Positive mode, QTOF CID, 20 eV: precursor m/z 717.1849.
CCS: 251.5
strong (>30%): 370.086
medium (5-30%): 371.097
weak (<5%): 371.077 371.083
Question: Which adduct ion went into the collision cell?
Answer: [2M+Na]+
Question: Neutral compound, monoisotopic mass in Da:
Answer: 347.0981
Question: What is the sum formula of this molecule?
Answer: C15H16F3NO5
